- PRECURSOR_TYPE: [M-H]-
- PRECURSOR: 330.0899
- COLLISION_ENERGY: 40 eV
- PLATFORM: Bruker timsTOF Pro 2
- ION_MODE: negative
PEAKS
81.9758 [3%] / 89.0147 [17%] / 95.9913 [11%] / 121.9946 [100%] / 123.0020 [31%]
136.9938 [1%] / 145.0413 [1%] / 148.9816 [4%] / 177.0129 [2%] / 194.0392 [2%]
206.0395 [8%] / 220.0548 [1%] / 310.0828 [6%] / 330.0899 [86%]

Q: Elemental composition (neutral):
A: C14H16F3N3OS
Q: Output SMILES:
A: N1(CCC(=O)Nc2sccc2C#N)CCCC(C(F)(F)F)C1
